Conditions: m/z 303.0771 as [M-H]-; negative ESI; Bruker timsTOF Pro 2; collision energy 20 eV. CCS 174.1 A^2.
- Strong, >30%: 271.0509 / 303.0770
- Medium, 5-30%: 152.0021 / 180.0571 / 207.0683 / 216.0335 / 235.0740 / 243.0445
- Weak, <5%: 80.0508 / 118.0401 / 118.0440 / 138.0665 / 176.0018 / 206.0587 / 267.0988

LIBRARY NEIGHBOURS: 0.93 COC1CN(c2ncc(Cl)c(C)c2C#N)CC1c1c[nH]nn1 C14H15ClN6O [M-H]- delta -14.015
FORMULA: C13H13ClN6O
FRAGMENTS: 271.0509 C12H8ClN6-; 235.0740 C12H7N6-; 216.0335 C11H7ClN3-; 180.0571 C11H6N3-; 152.0021 C6H3ClN3-
NAME: 5-chloro-6-[(3S,4S)-3-methoxy-4-(1H-1,2,3-triazol-4-yl)pyrrolidin-1-yl]pyridine-3-carbonitrile
SMILES: COC1CN(c2ncc(C#N)cc2Cl)CC1c1c[nH]nn1
